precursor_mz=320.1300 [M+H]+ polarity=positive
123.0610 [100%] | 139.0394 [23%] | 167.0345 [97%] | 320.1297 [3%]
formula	C17H18FNO4
fragments	167.0345 C8H7O4+; 139.0394 C7H7O3+; 123.0610 C8H8F+
groups	amide; benzene ring; aryl fluoride
smiles	Cc1cc(F)ccc1CN(C)C(=O)COc1c(C)occc1=O
instrument	Bruker timsTOF Pro 2
collision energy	20 eV
ccs	171.7
